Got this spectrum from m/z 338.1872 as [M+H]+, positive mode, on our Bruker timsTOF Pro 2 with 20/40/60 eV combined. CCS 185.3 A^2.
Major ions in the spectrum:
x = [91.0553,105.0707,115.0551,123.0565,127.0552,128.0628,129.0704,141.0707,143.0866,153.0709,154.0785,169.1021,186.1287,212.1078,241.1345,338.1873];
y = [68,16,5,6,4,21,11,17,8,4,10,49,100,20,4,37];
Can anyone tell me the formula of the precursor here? C20H24N3O2+
The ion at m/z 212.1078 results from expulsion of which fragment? C6H10N2O
Which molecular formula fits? C20H23N3O2
How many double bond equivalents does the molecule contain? 11
Structure, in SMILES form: CCc1onc(C)c1NC(=O)N1C2C=C(c3ccccc3)CC1CC2
